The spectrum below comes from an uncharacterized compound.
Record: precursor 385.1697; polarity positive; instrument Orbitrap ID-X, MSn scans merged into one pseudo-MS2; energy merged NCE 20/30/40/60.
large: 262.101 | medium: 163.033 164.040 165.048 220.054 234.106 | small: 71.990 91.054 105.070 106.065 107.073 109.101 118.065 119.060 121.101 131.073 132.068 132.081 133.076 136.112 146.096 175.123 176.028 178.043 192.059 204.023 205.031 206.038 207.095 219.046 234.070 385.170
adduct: [M+H]+
fragments: 262.101 C13H16N3OS+, 234.106 C12H16N3S+, 234.070 C11H12N3OS+, 220.054 C10H10N3OS+, 192.059 C9H10N3S+, 164.040 C8H8N2S+, 163.033 C8H7N2S+
formula: C20H24N4O2S
groups: amide; methoxy; thioether; benzene ring
smiles: COc1ccccc1NC(=O)CSc1nnc2c(n1)C1(C)CCC2C1(C)C
